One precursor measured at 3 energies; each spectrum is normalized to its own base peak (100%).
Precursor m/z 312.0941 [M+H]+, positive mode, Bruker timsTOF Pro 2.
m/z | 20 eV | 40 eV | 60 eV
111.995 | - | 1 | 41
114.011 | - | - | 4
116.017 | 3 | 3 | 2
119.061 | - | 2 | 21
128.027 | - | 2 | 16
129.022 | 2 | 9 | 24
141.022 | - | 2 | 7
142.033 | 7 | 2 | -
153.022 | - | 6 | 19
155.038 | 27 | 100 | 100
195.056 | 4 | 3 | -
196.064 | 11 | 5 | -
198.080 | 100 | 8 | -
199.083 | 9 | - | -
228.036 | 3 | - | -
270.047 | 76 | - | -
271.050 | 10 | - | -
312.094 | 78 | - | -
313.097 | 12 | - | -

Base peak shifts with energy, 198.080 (C9H13ClN3+) first, then 155.038 (C7H8ClN2+) at the top of the ramp.
fragments	270.047 C11H13ClN3OS+; 198.080 C9H13ClN3+; 196.064 C9H11ClN3+; 155.038 C7H8ClN2+; 153.022 C7H6ClN2+; 129.022 C5H6ClN2+; 119.061 C7H7N2+; 111.995 C5H3ClN+
formula	C14H18ClN3OS
smiles	C=CCSCC(=O)N1CCN(c2ncccc2Cl)CC1
